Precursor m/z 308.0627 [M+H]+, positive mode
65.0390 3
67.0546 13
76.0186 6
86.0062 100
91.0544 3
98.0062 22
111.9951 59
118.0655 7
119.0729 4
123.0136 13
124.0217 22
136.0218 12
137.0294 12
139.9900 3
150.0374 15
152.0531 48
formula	C14H14ClN3OS
precursor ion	C14H15ClN3OS+
fragments	152.0531 C8H10NS+; 124.0217 C6H6NS+; 111.9951 C5H3ClN+; 98.0062 C4H4NS+; 86.0062 C3H4NS+
rdbe	9
smiles	O=C(NC1(c2nccs2)CCCC1)c1ncccc1Cl
instrument	Bruker timsTOF Pro 2
collision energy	60 eV
ccs	166.3
